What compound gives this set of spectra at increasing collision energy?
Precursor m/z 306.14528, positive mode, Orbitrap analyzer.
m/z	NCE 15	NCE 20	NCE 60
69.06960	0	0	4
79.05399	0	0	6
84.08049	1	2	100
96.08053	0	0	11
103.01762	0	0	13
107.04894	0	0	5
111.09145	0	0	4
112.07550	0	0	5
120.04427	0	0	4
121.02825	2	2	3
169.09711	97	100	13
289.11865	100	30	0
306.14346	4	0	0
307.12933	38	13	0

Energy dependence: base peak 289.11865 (C15H17N2O4+) at low CE -> 84.08049 (C5H10N+) at high CE.
ADDUCT: [M+H]+
FORMULA: C15H19N3O4
SMILES: C1CC(C)C(NC(=O)COc2ccc(C(N)=O)cc2)C(=O)N1
